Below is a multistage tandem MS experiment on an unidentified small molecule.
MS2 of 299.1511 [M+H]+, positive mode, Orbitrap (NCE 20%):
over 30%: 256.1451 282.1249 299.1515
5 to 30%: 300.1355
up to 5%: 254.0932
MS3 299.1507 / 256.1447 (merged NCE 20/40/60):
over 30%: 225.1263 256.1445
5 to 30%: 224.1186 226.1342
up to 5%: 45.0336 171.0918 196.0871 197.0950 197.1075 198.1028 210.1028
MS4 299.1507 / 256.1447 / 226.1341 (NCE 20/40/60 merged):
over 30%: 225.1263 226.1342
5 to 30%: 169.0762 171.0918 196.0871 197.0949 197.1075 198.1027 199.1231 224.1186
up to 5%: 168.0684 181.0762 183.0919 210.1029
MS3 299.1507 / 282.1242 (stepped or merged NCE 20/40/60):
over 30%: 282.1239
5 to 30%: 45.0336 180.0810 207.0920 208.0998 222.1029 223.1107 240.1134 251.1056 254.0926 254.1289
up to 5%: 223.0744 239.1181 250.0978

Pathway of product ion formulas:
C16H19N4O2+, minus CHNO gives C15H18N3O+, minus CH2O gives C14H16N3+
C16H19N4O2+, minus H3N gives C16H16N3O2+
Which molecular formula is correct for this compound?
C16H18N4O2
Inferred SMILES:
COCc1cncc(-c2cnc3c(c2)CCCN3C(N)=O)c1
